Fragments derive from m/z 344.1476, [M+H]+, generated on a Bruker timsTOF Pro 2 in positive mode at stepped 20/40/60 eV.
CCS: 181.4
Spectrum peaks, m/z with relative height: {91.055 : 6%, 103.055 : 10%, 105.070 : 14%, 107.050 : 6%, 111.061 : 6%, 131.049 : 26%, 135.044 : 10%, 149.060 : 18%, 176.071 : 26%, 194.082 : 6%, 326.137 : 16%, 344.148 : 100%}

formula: C17H20F3NO3
smiles: O=C(CCc1ccc(C(=O)O)cc1)NC1CCCC(C(F)(F)F)C1
